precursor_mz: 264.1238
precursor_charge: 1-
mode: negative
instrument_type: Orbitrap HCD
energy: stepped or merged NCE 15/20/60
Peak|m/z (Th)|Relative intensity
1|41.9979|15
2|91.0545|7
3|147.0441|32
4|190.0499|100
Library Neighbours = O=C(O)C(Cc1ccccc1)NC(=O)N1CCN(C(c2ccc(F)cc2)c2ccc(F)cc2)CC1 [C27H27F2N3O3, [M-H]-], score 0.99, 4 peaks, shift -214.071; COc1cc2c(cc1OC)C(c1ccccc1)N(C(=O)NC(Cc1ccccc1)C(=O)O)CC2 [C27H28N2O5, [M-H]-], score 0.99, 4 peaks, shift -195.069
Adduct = [M-H]-
Formula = C14H19NO4
Class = Organic acids and derivatives > Carboxylic acids and derivatives > Amino acids, peptides, and analogues
Smiles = C(=O)(NC(Cc1ccccc1)C(=O)O)OC(C)(C)C
